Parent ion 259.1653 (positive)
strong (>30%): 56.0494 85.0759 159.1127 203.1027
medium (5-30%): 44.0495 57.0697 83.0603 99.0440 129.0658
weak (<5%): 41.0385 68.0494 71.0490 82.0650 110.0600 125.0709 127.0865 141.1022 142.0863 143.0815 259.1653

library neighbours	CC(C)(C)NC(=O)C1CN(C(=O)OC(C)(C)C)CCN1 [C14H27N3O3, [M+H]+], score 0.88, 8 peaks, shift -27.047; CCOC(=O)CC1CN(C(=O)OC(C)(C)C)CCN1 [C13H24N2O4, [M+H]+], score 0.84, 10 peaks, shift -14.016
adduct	[M+H]+
formula	C12H22N2O4
precursor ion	C12H23N2O4+
smiles	N1CCN(C(=O)OC(C)(C)C)CC1CC(=O)OC
instrument	Orbitrap ID-X, MSn scans merged into one pseudo-MS2
collision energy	merged NCE 15/20/40/60
